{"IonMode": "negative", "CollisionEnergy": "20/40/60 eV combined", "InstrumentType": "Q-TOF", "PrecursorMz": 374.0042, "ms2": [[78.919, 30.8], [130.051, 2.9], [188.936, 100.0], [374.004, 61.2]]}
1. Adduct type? [M-H]-
2. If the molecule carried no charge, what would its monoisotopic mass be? 375.0118
3. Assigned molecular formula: C14H15BrFNO5
4. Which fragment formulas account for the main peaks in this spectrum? 188.936 C6H3BrFO-, 78.919 Br-
5. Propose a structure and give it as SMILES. CC(Oc1ccc(F)cc1Br)C(=O)N1CCOC(C(=O)O)C1
